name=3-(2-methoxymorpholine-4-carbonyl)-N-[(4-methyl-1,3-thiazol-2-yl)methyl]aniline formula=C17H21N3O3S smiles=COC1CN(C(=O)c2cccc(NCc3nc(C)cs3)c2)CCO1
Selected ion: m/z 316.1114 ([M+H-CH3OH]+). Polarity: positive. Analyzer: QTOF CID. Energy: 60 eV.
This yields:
#Mass,Rel. Int. [%]
68.0495,12
70.9949,44
72.0028,86
85.0108,26
92.0498,50
100.0218,38
104.0500,15
105.0569,15
109.0287,9
112.0219,100
113.0296,48
118.0655,25
120.0453,11
162.0370,10
169.0762,26
170.0832,19
187.0447,34
188.0422,17
202.0571,25
203.0625,13
